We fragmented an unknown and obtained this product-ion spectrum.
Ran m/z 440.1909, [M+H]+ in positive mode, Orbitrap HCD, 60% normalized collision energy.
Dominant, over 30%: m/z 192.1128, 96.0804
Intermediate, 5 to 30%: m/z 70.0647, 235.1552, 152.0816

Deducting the [M+H]+ adduct from the precursor gives 440.1909 - 1.0073 = 439.1836 Da.
77 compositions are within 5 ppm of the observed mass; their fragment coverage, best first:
C15H30N5O8P +1.0 ppm, 100%
C20H24F3N5O3 +1.1 ppm, 100%
C17H25F4N5O4 -1.5 ppm, 100%
Equal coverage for C20H24F3N5O3 and C15H30N5O8P in the MS/MS; the formula we report is C20H24F3N5O3 (+1.1 ppm, RDBE 10).
My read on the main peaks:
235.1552 C12H19N4O+, loss of C8H6F3NO2
192.1128 C10H14N3O+, loss of C10H11F3N2O2
152.0816 C7H10N3O+, loss of C13H15F3N2O2
96.0804 C6H10N+, loss of C14H15F3N4O3
70.0647 C4H8N+, loss of C16H17F3N4O3
Here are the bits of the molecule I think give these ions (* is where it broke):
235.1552 *CN1CCC(c2nn(C)c(=O)n2C2CC2)CC1
152.0816 *C(*)c1nn(C)c(=O)n1C1CC1
96.0804 *CN1CCC(*)CC1
The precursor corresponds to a C20H24F3N5O3 species with structure Cn1nc(C2CCN(CC(=O)Nc3ccc(OC(F)(F)F)cc3)CC2)n(C2CC2)c1=O.
